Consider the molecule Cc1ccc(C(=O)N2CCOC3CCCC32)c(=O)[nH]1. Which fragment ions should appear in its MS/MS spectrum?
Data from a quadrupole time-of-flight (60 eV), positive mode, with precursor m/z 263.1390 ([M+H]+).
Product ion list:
weak [below 5%]: 66.0342 [C4H4N+], 78.0334 [C5H4N+] | medium [5-30%]: 81.0336 [C5H5O+], 128.1084 [C7H14NO+] | strong [above 30% of base peak]: 80.0498 [C5H6N+], 108.0451 [C6H6NO+], 136.0399 [C7H6NO2+]
